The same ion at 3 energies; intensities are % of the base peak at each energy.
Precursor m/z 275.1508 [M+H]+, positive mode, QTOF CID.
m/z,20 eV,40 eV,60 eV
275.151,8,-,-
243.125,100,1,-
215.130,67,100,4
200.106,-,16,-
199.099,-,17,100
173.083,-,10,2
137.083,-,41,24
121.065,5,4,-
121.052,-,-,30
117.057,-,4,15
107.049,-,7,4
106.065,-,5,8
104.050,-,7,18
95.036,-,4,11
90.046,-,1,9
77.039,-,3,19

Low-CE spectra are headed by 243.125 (C13H15N4O+); high-CE spectra are headed by 199.099 (C11H11N4+).
Exercise: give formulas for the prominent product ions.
243.125 C13H15N4O+, 215.130 C12H15N4+, 199.099 C11H11N4+, 137.083 C6H9N4+, 121.052 C5H5N4+, 117.057 C8H7N+, 104.050 C7H6N+, 95.036 C3H3N4+
Give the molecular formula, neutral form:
C14H18N4O2
Which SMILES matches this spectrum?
COC(C(=O)Nc1nnc(C(C)C)[nH]1)c1ccccc1
Give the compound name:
2-methoxy-2-phenyl-N-[5-(propan-2-yl)-4H-1,2,4-triazol-3-yl]acetamide
